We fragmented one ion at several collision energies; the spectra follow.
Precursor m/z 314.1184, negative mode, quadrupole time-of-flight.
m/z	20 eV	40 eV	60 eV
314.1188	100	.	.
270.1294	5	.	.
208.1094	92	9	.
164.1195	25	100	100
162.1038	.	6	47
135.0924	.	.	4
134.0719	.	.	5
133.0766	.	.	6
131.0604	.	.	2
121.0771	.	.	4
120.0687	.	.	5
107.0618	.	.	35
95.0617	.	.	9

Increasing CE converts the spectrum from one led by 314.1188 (C13H20N3O4S-) to one led by 164.1195 (C9H14N3-).
1. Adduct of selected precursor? [M-H]-
2. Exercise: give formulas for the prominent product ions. 208.1094 C10H14N3O2-; 164.1195 C9H14N3-; 162.1038 C9H12N3-; 107.0618 C6H7N2-
3. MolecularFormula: C13H21N3O4S
4. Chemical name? 4-methyl-2-[1-(propane-1-sulfonyl)piperidin-3-yl]-1H-imidazole-5-carboxylic acid
5. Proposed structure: CCCS(=O)(=O)N1CCCC(c2nc(C(=O)O)c(C)[nH]2)C1
